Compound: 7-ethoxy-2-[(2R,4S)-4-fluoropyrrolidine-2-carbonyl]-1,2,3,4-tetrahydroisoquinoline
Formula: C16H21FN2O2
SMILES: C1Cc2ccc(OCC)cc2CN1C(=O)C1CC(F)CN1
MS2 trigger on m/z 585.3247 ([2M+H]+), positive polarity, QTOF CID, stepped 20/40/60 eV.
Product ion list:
293.166 / 100 (C16H22FN2O2+); 178.148 / 5; 178.123 / 10 (C11H16NO+); 88.056 / 5 (C4H7FN+)
CCS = 235.1
